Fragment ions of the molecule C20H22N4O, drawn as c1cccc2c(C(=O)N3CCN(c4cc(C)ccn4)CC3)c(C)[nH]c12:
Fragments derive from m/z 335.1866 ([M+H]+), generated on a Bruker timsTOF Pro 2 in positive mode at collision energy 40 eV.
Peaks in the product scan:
<pre>
84.044	21 = C4H6NO+
103.055	57
104.062	32
130.066	64 = C9H8N+
135.092	285 = C8H11N2+
152.119	218
158.061	999 = C10H8NO+
161.108	28 = C10H13N2+
178.135	201 = C10H16N3+
195.161	64
223.156	107
</pre>
Collision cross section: 179.2
